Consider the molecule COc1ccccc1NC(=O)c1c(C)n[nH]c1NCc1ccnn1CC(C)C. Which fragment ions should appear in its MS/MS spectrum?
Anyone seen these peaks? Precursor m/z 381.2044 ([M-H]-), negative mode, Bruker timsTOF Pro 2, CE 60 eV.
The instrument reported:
strong (>30%): 213.0788 [C11H9N4O-] 107.0382 [C4H3N4-]
medium (5-30%): 186.0668 [C10H8N3O-] 185.0721 [C11H9N2O-] 174.0776 [C8H8N5-] 122.0353 [C5H4N3O-] 121.0520 [C5H5N4-] 120.0434 108.0564 [C5H6N3-] 106.0412 [C5H4N3-] 95.0484 [C6H7O-]
Ion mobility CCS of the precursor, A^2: 197.6
